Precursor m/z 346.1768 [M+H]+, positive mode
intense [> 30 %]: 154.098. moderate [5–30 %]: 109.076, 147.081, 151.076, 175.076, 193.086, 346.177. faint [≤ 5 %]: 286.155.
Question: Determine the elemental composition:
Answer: C18H23N3O4
Question: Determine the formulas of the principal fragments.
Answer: 175.076 C11H11O2+; 154.098 C7H12N3O+; 151.076 C9H11O2+
Question: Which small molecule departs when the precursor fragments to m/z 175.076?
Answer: C7H13N3O2
Question: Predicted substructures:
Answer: carboxylic acid, amide, methoxy, benzene ring, pyrazole
Question: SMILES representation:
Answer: COc1cccc(C(C)(CC(=O)O)NC(=O)Cn2nc(C)cc2C)c1
Question: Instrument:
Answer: Bruker timsTOF Pro 2
Question: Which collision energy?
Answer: 20 eV
Question: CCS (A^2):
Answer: 184.1
